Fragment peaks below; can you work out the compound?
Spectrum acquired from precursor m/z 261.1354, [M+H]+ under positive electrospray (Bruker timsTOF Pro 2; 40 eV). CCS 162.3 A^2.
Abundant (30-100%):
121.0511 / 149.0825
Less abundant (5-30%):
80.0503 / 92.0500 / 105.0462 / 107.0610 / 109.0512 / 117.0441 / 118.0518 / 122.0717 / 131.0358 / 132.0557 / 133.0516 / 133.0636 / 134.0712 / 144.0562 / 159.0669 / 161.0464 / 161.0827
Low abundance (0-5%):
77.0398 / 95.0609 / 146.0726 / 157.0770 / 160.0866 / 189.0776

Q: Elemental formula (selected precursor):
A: C13H17N4O2+
Q: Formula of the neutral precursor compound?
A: C13H16N4O2
Q: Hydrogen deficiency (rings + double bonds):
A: 8
Q: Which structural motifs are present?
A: amide; nitrile; pyrazole
Q: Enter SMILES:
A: N#Cc1c(C2CC2)n[nH]c1NC(=O)COCC1CC1
